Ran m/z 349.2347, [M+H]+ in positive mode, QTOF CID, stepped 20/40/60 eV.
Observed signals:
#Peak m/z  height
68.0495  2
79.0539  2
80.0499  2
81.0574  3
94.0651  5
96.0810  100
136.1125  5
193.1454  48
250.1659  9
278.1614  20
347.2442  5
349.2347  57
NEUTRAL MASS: 348.2274
PRECURSOR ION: C17H29N6O2+
FRAGMENTS: 278.1614 C13H20N5O2+; 193.1454 C10H17N4+; 96.0810 C6H10N+
NEUTRAL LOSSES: C4H9N (pyrrolidine) to 278.1614
FORMULA: C17H28N6O2
RDBE: 7
GROUPS: amide; tertiary amine; piperidine; pyrrolidine
SMILES: CCn1cnnc1C1CCN(CC(=O)NCC(=O)N2CCCC2)CC1
